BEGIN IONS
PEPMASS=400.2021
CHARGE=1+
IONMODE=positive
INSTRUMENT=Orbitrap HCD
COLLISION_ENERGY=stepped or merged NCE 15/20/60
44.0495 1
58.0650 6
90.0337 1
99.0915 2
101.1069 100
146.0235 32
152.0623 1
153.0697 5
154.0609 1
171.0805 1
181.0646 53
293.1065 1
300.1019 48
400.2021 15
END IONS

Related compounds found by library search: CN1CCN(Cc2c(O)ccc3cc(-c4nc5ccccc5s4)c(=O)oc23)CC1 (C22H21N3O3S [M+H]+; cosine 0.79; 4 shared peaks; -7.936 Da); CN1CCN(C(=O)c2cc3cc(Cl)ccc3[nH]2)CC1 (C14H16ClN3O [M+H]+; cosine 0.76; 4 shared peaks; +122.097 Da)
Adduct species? [M+H]+
Based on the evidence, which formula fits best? C25H25N3O2
Major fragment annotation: 300.1019 C20H14NO2+; 181.0646 C13H9O+; 101.1069 C5H13N2+
SMILES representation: c1(C(=O)Nc2ccccc2C(=O)N2CCN(C)CC2)ccc(-c2ccccc2)cc1
